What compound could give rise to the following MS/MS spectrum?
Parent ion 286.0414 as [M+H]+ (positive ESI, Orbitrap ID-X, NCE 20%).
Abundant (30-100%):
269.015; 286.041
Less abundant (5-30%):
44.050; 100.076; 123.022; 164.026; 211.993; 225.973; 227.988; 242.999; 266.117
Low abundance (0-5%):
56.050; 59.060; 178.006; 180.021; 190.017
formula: C11H12ClN3O2S
groups: primary amine; sulfonamide; benzene ring; pyridine; aryl chloride
smiles: NCCNS(=O)(=O)c1ccc(Cl)c2ccncc12
